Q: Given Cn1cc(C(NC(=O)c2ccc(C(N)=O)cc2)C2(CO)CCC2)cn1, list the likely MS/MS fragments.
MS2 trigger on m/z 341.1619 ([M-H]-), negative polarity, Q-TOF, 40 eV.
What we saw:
mzs = [83.0503,120.0447,163.0507,228.0762,229.0987,241.0731,255.0895,341.1631]
intensities = [33,100,46,28,19,17,75,29]
assignment = ["C5H7O-","C7H6NO-","C8H7N2O2-","","C13H13N2O2-","C12H9N4O2-","C13H11N4O2-","C18H21N4O3-"]
Ion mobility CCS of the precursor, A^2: 192.0
